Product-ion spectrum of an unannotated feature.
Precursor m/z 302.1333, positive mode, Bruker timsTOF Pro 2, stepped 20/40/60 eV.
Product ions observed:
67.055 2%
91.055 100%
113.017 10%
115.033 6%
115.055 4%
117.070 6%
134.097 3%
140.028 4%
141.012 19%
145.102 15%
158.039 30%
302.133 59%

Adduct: [M+H]+
Formula: C16H19N3OS
Groups: amide, benzene ring
Smiles: C1CCC1(CNC(=O)Cc1nnc(C)s1)c1ccccc1
